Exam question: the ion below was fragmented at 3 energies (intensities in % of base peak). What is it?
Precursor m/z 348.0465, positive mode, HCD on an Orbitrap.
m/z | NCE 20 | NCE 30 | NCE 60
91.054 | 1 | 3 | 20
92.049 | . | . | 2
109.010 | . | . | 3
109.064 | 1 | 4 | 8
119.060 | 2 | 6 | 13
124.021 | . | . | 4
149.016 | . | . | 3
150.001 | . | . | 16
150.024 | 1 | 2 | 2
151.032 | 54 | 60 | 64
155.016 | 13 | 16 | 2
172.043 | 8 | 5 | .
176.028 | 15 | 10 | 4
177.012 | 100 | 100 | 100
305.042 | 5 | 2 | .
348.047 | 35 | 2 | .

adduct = [M+H]+
formula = C15H13N3O3S2
smiles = Cc1ccc(S(=O)(=O)NC(=O)Nc2nc3ccccc3s2)cc1
